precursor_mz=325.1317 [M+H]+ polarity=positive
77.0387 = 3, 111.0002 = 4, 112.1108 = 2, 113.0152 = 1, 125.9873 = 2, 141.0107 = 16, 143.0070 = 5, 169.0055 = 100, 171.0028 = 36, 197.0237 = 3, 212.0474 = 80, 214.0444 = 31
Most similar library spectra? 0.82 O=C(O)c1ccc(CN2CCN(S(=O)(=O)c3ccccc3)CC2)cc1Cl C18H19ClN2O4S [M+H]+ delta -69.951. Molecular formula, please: C16H21ClN2O3. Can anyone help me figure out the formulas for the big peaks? 212.0474 C10H11ClNO2+, 169.0055 C8H6ClO2+, 141.0107 C7H6ClO+, 111.0002 C6H4Cl+, 77.0387 C6H5+. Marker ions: 77.0387 = phenyl. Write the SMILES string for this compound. COc1cc(C(=O)N2CCNC(=O)C2CC(C)C)ccc1Cl. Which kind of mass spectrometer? Bruker timsTOF Pro 2. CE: 40 eV. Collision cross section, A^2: 180.4.
